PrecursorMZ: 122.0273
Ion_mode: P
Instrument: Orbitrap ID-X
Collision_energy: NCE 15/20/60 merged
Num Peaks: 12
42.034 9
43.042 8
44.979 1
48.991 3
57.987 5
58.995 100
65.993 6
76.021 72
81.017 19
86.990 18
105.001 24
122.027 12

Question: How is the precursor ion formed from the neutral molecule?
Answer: [M+H]+
Question: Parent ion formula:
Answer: C3H8NO2S+
Question: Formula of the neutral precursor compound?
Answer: C3H7NO2S
Question: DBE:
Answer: 1
Question: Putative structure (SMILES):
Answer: NC(CS)C(=O)O
Question: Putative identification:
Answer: L-cysteine
